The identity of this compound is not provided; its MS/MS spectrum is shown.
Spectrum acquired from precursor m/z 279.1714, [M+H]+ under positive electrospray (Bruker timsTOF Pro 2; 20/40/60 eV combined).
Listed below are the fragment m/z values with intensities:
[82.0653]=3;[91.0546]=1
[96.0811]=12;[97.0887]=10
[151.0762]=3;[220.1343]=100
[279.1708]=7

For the [M+H]+ case the neutral comes to 279.1714 - 1.0073 = 278.1641 Da.
Note: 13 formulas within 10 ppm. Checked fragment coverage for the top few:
C12H23FN2O4 -0.2 ppm, 97%
C8H22N8OS +1.4 ppm, 99%
C15H22N2O3 +3.9 ppm, 100%
C10H23ClN6O +7.0 ppm, 99%
C8H19FN8O2 +9.4 ppm, 99%
C15H22N2O3 was retained as the molecular formula: +3.9 ppm, RDBE 6, best fragment agreement.
Top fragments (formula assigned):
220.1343 C13H18NO2+, loss of C2H5NO
151.0762 C9H11O2+, loss of C6H12N2O
97.0887 C6H11N+, loss of C9H12NO3
96.0811 C6H10N+, loss of C9H13NO3
Structural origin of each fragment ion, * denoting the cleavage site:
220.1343 *C1CCCN1CCOc1ccc(OC)cc1
151.0762 *CCOc1ccc(OC)cc1
Our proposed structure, COc1ccc(OCCN2CCCC2CC(N)=O)cc1, matches the formula C15H22N2O3.
